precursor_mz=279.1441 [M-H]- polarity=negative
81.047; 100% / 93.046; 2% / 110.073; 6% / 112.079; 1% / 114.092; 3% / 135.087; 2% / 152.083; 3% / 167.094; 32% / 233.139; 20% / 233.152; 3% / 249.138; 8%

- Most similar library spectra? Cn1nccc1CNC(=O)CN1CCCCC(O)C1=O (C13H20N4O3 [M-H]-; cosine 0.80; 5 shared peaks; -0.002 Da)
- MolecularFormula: C13H20N4O3
- SMILES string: Cn1cncc1CNC(=O)CN1CCCCC(O)C1=O
- Identify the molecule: 2-(3-hydroxy-2-oxoazepan-1-yl)-N-[(1-methyl-1H-imidazol-5-yl)methyl]acetamide
- Instrument: Bruker timsTOF Pro 2
- Which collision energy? 40 eV
- Collision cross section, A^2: 167.4
